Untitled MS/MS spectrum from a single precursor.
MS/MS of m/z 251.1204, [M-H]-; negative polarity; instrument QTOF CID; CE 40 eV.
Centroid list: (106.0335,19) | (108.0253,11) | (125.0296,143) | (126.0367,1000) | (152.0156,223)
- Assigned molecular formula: C13H17FN2O2
- Output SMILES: CC(C)C(C)(O)CNc1nc2ccc(F)cc2o1
